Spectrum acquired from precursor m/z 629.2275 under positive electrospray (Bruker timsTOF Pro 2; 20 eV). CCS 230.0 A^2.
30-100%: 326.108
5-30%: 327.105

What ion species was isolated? [2M+Na]+. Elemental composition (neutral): C13H16F3N3O2. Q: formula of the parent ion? C26H32F6N6NaO4+.
